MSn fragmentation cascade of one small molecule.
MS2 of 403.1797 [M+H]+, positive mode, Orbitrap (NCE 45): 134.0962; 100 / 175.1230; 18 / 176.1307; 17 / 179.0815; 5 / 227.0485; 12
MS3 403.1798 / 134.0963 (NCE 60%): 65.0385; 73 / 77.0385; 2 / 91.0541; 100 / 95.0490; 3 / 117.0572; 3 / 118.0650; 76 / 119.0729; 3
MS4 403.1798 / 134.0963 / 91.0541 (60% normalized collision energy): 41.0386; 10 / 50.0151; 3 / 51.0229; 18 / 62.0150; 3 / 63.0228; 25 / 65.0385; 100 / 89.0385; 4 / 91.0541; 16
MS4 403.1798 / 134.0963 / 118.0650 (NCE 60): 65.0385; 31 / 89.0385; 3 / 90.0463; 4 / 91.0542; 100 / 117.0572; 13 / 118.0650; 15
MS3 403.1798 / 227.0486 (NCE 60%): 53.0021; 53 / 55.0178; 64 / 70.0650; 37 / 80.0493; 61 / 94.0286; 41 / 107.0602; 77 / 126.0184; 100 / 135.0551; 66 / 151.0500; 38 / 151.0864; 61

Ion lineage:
C20H27N4O3S+, minus C11H15N3O3S gives C9H12N+, minus C2H5N gives C7H7+
C20H27N4O3S+, minus C11H15N3O3S gives C9H12N+, minus CH4 gives C8H8N+
C20H27N4O3S+, minus C11H16N2 gives C9H11N2O3S+
MolecularFormula: C20H26N4O3S. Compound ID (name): 2-METHYL-8-{[4-(2-METHYLPHENYL)PIPERAZIN-1-YL]SULFONYL}-1H,2H,3H,4H,5H-PYRROLO[1,2-A][1,4]DIAZEPIN-1-ONE. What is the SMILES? Cc1ccccc1N1CCN(S(=O)(=O)c2cc3n(c2)CCCN(C)C3=O)CC1.
